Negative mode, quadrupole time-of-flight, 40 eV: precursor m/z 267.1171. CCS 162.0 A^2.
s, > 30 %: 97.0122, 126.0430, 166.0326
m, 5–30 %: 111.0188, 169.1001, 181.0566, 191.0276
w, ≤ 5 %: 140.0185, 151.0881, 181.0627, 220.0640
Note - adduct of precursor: [M-H]-. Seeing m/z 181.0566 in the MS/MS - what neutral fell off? C4H8NO. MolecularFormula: C13H20N2O2S. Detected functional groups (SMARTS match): amide, thiophene. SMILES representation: CCC(NC(=O)c1cscc1C)(C(N)=O)C(C)C.
